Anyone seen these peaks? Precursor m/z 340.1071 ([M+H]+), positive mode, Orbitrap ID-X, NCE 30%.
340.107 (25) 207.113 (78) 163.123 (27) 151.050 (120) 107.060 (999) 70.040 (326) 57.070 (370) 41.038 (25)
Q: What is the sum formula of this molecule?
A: C13H17N5O4S
Q: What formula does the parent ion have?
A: C13H18N5O4S+
Q: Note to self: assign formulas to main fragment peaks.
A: 70.040 C2H4N3+, 57.070 C4H9+
Q: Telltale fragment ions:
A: 57.070 = butyl cation
Q: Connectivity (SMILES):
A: CCCCOC(=O)Nc1ccc(S(=O)(=O)Nn2cnnc2)cc1
